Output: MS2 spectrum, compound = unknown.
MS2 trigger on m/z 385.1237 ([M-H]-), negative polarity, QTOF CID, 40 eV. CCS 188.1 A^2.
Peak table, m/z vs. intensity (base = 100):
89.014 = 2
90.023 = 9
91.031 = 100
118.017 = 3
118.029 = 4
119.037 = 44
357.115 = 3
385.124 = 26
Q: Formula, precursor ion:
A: C18H15F2N6O2-
Q: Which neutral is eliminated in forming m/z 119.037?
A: C13H12F2N2O2
Q: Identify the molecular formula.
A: C18H16F2N6O2
Q: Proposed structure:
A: O=C(NC1CCCN(Cc2ccc(F)cc2F)C1=O)c1ccc2[nH]nnc2n1
